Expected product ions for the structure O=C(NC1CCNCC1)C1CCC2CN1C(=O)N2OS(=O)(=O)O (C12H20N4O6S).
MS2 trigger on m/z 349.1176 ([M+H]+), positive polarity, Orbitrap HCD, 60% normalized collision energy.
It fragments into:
-----
[42.0336]=5
[55.0540]=25
[56.0492]=38
[67.0539]=6
[68.0491]=7
[80.0491]=6
[82.0647]=7
[84.0804]=100
[97.0756]=4
[141.0655]=22
[186.0870]=4
[252.1336]=2
-----
